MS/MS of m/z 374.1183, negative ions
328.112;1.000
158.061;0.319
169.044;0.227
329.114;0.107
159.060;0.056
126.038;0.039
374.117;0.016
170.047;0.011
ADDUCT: [M+HCOO]-
NEUTRAL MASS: 329.1198
CANDIDATE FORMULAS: C17H19N3O2S (+0.9 ppm), C11H25Cl2N5S (-2.1 ppm), C9H17F6N3O3 (+8.2 ppm), C14H23N3O2S2 (-9.3 ppm); 52 CHNOPSFCl formulas within 10 ppm
FORMULA: C17H19N3O2S
FRAGMENTS: 328.112 C17H18N3O2S-; 169.044 C7H9N2OS-; 158.061 C10H8NO-; 126.038 C6H8NS-
SMILES: Cc1ccsc1CNC(=O)NC1CC(=O)N(c2ccccc2)C1
NAME: 3-[(3-methylthiophen-2-yl)methyl]-1-(5-oxo-1-phenylpyrrolidin-3-yl)urea
INSTRUMENT: Bruker timsTOF Pro 2
COLLISION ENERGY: stepped 20/40/60 eV
CCS: 195.1
